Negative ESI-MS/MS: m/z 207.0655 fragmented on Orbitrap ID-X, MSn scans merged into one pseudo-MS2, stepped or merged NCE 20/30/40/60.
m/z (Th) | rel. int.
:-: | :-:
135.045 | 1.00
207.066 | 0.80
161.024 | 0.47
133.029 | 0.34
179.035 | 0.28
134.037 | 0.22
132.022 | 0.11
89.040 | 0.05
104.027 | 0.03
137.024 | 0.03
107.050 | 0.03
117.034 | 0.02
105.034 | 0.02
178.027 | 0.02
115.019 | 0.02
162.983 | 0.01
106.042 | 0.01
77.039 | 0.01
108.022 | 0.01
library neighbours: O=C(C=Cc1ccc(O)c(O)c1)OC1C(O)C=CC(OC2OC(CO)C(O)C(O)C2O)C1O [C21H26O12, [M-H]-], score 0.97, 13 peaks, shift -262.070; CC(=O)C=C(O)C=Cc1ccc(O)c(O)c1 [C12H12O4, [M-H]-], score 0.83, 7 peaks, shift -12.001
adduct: [M-H]-
neutral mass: 208.0736
candidate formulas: C6H13ClN4O2 (+0.4 ppm), C5H13N4O3P (+1.2 ppm), C9H14F2OS (-2.7 ppm), C12H13FS (+2.8 ppm), C11H12O4 (-3.8 ppm)
formula: C11H12O4
fragments: 179.035 C9H7O4-; 161.024 C9H5O3-; 135.045 C8H7O2-; 134.037 C8H6O2-; 133.029 C8H5O2-; 132.022 C8H4O2-; 107.050 C7H7O-; 89.040 C7H5-
rdbe: 6
np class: Shikimates and Phenylpropanoids / Phenylpropanoids (C6-C3) / Cinnamic acids and derivatives
groups: ester; phenol; benzene ring
smiles: CCOC(=O)C=Cc1ccc(O)c(O)c1
name: Ethyl caffeate
